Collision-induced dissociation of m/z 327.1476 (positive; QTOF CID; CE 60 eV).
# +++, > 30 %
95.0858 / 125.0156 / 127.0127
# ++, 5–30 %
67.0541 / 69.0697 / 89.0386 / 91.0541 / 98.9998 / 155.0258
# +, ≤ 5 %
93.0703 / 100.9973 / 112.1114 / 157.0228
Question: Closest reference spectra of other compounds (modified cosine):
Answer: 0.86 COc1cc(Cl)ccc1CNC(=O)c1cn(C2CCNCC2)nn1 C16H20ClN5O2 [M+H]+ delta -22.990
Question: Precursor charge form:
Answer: [M+H]+
Question: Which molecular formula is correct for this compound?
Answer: C16H23ClN2O3
Question: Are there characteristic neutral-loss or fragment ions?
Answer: 125.0156 = chlorobenzyl; 91.0541 = benzyl/tropylium
Question: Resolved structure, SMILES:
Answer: COc1cccc(Cl)c1CNC(=O)NCC1CCC(C)(C)O1
